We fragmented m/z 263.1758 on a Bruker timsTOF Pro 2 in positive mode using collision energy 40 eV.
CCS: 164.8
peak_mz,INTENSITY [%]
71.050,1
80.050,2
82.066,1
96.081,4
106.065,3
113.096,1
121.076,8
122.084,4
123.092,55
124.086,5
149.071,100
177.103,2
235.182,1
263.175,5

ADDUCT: [M+H]+
PRECURSOR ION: C15H23N2O2+
FORMULA: C15H22N2O2
RDBE: 6
SMILES: CCC1OCCCC1C(=O)Nc1ccc(C)nc1C
